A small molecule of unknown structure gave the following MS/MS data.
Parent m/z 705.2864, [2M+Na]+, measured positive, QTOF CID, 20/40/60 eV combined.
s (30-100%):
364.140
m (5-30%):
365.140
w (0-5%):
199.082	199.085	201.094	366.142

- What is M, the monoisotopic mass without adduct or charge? 341.1488
- Formula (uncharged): C17H19N5O3
- Groups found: amide; methoxy; urea; benzene ring; pyrimidine
- Molecular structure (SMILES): COCc1cc(NC(=O)N2CCc3c(cccc3C(N)=O)C2)ncn1
